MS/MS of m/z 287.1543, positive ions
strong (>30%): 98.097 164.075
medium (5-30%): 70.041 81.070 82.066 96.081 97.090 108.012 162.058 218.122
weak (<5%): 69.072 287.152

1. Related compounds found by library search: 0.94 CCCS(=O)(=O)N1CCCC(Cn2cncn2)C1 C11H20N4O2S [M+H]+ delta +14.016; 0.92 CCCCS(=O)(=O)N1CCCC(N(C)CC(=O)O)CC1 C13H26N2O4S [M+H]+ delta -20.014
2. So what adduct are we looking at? [M+H]+
3. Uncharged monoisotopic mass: 286.1463
4. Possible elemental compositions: C12H22N4O2S (+2.4 ppm), C8H22N4O7 (-6.4 ppm), C15H24FO2P (-9.7 ppm); 18 CHNOPSFCl formulas within 10 ppm
5. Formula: C12H22N4O2S
6. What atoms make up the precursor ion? C12H23N4O2S+
7. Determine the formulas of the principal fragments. 164.075 C6H14NO2S+, 162.058 C6H12NO2S+, 98.097 C6H12N+, 97.090 C6H11N+, 96.081 C6H10N+
8. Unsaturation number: 4
9. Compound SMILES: CCCCS(=O)(=O)N1CCCC(Cn2cncn2)C1
10. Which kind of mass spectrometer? Bruker timsTOF Pro 2
11. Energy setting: 40 eV
12. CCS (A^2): 165.7
